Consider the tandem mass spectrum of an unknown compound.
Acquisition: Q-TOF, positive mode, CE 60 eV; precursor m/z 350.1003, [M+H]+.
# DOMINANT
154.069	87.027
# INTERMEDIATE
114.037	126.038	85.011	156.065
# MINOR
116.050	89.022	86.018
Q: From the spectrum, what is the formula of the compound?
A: C16H19N3O2S2
Q: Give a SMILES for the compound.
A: Cc1nc(C(C)(C)NS(=O)(=O)Cc2cccc(C#N)c2)sc1C
Q: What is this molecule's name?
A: 1-(3-cyanophenyl)-N-[2-(4,5-dimethyl-1,3-thiazol-2-yl)propan-2-yl]methanesulfonamide
